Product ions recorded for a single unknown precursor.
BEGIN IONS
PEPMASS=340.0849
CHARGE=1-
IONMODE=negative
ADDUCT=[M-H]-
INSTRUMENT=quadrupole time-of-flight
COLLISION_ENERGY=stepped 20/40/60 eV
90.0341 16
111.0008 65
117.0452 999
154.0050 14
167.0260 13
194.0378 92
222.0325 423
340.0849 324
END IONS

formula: C18H16ClN3O2
smiles: N#Cc1cccc(NC(=O)CCCNC(=O)c2ccc(Cl)cc2)c1
